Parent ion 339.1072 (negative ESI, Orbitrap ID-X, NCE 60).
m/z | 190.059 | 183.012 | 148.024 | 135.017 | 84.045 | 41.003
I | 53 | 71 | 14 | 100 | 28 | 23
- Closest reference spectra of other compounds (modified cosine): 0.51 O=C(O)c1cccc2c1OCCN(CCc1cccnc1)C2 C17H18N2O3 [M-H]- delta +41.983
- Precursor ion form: [M-H]-
- Best-fit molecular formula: C15H15F3N4O2
- What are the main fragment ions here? 190.059 C7H7F3N3-, 135.017 C4H2F3N2-, 84.045 C4H6NO-
- DBE: 9
- What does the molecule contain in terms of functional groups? amide; pyridine; pyrazole; trifluoromethyl
- Annotation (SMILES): O=C(CCc1ccc(=O)[nH]c1)N1CCn2nc(C(F)(F)F)cc2C1
